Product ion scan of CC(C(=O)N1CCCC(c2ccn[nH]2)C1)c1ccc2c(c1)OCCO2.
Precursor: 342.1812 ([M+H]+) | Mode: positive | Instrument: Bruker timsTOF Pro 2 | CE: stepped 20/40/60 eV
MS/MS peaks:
70.065 4 C4H8N+
81.045 5 C4H5N2+
83.061 6 C4H7N2+
91.055 25 C7H7+
107.051 5 C7H7O+
119.049 9 C8H7O+
123.092 8 C7H11N2+
135.092 5 C8H11N2+
150.103 3 C8H12N3+
152.119 75 C8H14N3+
163.076 100 C10H11O2+
324.171 4 C19H22N3O2+
342.182 79 C19H24N3O3+
CCS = 182.3
